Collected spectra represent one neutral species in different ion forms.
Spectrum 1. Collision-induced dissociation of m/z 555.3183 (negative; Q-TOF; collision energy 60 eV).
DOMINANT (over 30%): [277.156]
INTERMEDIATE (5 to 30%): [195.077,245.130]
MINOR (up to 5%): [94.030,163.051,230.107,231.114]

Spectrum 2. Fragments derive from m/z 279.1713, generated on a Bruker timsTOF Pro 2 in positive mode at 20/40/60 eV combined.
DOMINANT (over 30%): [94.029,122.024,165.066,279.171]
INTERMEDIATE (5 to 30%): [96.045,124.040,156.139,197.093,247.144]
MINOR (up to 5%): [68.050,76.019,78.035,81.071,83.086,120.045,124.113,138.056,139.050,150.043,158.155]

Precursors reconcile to 278.1628 from 555.3183 as [2M-H]-; 278.1640 from 279.1713 as [M+H]+.
What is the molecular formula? C15H22N2O3
Main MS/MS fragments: from the [2M-H]- precursor, 277.156 C15H21N2O3-, 245.130 C14H17N2O2-, 195.077 C9H11N2O3-, 163.051 C8H7N2O2-
SMILES: COCCN(C(=O)c1cncc(O)c1)C1CCC(C)C1
